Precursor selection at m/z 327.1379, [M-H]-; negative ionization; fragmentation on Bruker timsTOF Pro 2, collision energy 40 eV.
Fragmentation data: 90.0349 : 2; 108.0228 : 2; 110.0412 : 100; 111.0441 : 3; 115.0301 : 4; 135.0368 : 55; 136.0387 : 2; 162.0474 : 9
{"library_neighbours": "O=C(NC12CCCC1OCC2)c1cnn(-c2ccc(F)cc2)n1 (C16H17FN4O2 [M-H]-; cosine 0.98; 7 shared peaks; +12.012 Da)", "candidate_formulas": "C14H26ClFO5 (-0.3 ppm), C16H17FN6O (+1.2 ppm), C13H18F2N6O2 (-2.3 ppm), C15H22ClFN4O (-4.4 ppm), C11H24N2O9 (-9.2 ppm); 50 CHNOPSFCl formulas within 10 ppm", "formula": "C16H17FN6O", "precursor_ion": "C16H16FN6O-", "smiles": "N(C(=O)c1cnn(-c2ccc(F)cc2)n1)c1ccn(C(C)(C)C)n1"}
